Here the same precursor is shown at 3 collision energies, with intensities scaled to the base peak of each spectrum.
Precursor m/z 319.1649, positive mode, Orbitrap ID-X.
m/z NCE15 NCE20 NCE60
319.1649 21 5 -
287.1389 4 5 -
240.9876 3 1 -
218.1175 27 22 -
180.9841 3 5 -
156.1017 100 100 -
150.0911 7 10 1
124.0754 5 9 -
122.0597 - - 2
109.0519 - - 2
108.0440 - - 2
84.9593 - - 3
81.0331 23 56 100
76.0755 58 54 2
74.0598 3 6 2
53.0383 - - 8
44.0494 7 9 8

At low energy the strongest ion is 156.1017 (C8H14NO2+), but at high energy 81.0331 (C5H5O+) outgrows it.
1. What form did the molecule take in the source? [M+H]+
2. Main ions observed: 156.1017 C8H14NO2+; 81.0331 C5H5O+; 76.0755 C3H10NO+
3. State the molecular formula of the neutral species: C17H22N2O4
4. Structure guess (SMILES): CCOc1ccc(NC(=O)N(CCOC)Cc2ccoc2)cc1
